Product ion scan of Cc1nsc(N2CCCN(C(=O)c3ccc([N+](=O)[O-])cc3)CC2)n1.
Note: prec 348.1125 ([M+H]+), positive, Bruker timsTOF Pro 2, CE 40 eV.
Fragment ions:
150.0194 100 [C7H4NO3+] / 92.0263 19 / 120.0211 18 / 104.0265 12 / 110.0219 7 / 138.0407 5 / 207.0771 4 [C10H11N2O3+] / 233.0926 2 [C12H13N2O3+]
